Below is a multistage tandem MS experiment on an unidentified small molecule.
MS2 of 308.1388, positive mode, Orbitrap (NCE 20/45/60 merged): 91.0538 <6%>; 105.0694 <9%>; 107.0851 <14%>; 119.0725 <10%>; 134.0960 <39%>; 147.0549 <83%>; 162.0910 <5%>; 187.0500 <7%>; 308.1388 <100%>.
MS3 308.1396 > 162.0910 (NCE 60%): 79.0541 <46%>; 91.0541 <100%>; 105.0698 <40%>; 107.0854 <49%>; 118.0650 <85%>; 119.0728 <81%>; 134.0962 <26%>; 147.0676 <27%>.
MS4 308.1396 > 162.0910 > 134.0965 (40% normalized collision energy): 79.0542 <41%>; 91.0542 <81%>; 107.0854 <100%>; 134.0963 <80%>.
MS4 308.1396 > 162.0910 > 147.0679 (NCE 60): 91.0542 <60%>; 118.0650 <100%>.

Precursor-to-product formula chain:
C18H18N3O2+ -(C8H6N2O)-> C10H12NO+ -(CO)-> C9H12N+
C18H18N3O2+ -(C8H6N2O)-> C10H12NO+ -(CH3)-> C9H9NO+
1. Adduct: [M+H]+
2. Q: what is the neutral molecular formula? C18H17N3O2
3. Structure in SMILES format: Cc1ccc(C)c(NC(=O)Cn2cnc3ccccc3c2=O)c1
